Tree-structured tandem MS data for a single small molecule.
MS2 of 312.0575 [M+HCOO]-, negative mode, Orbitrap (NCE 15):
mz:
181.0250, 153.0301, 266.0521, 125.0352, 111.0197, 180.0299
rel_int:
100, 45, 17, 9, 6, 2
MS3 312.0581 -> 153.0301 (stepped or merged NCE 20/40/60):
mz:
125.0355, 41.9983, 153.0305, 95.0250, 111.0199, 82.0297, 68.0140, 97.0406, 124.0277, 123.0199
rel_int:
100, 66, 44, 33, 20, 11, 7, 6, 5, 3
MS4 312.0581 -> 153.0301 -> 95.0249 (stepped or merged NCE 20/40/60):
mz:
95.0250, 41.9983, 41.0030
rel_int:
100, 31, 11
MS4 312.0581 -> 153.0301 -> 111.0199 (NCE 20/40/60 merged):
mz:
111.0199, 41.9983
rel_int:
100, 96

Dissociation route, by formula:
C10H10N5O7- -(C4H5N3O4)-> C6H5N2O3- -(C2H2O2)-> C4H3N2O-
C10H10N5O7- -(C4H5N3O4)-> C6H5N2O3- -(C2H2O)-> C4H3N2O2-
Question: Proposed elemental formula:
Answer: C9H9N5O5
Question: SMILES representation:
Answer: [N-]=[N+]=NC1(CO)OC2C(Oc3nc(=O)ccn32)C1O
